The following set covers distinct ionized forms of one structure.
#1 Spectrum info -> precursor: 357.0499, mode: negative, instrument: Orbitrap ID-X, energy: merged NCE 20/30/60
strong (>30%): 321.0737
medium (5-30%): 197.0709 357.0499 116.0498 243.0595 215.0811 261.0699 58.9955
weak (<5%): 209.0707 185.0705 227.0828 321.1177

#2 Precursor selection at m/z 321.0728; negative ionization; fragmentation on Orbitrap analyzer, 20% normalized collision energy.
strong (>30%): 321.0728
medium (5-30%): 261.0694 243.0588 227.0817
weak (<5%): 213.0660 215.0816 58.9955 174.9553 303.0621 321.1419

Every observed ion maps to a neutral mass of 322.0805 from 357.0499 as [M+Cl]-; 322.0801 from 321.0728 as [M-H]-.
formula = C15H18N2O2S2
fragments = from the [M-H]- precursor, 261.0694 C13H13N2O2S-; 243.0588 C13H11N2OS-; 227.0817 C13H11N2O2-; 215.0816 C12H11N2O2-; 213.0660 C12H9N2O2-
smiles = S1CCSCC(O)(CNC(=O)c2cc3ccccc3[nH]2)C1
